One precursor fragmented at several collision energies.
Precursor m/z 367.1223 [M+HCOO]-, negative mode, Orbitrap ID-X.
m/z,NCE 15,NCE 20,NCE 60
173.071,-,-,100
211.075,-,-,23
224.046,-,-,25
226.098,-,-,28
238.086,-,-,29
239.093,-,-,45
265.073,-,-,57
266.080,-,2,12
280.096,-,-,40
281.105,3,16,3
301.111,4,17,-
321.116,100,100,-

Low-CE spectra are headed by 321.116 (C15H15F2N4O2-); high-CE spectra are headed by 173.071 (C10H9N2O-).
- Fragment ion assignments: 321.116 C15H15F2N4O2-, 301.111 C15H14FN4O2-, 281.105 C15H13N4O2-, 265.073 C14H9N4O2-, 239.093 C13H11N4O-, 226.098 C13H12N3O-, 211.075 C12H9N3O-, 173.071 C10H9N2O-
- Give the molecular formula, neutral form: C15H16F2N4O2
- Structure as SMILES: CC(=O)Nc1cc(C(=O)Nc2cnn(C)c2C(F)F)ccc1C
- Library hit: N-[5-(difluoromethyl)-1-methyl-1H-pyrazol-4-yl]-3-acetamido-4-methylbenzamide
